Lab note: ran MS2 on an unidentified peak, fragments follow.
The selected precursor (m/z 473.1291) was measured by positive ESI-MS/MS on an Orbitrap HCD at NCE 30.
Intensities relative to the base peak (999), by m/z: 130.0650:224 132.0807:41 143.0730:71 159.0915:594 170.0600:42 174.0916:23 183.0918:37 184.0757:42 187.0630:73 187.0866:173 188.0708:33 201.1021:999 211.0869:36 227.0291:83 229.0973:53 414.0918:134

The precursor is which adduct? [M+H]+. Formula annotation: C22H18F6N2O3. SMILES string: CC(=O)NC(Cc1c[nH]c2ccccc12)C(=O)OCc1cc(C(F)(F)F)cc(C(F)(F)F)c1.
